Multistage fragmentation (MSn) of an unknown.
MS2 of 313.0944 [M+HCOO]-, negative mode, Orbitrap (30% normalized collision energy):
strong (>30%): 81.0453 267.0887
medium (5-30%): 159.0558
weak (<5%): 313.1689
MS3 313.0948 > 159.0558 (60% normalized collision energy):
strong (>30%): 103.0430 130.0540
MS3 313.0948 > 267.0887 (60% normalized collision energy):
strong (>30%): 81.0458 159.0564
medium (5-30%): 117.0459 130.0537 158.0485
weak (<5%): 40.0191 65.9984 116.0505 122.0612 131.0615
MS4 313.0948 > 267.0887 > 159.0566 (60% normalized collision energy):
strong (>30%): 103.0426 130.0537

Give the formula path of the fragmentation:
C15H13N4O4- -(C6H6N2O3)-> C9H7N2O-
C15H13N4O4- -(CH2O2)-> C14H11N4O2- -(C5H4N2O)-> C9H7N2O-
Formula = C14H12N4O2
Smiles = C(=O)(Nc1cccc(-c2cnco2)c1)c1cn[nH]c1C
